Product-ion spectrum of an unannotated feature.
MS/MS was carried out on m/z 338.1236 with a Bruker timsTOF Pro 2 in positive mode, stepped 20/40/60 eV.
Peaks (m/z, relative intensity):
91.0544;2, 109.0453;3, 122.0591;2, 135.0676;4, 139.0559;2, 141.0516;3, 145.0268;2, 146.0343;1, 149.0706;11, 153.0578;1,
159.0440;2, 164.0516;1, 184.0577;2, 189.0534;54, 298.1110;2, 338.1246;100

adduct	[M+H]+
formula	C15H14F3N5O
smiles	COc1ccc(CNc2ccc3nc(C)nn3n2)c(C(F)(F)F)c1
name	N-{[4-methoxy-2-(trifluoromethyl)phenyl]methyl}-2-methyl-[1,2,4]triazolo[1,5-b]pyridazin-6-amine
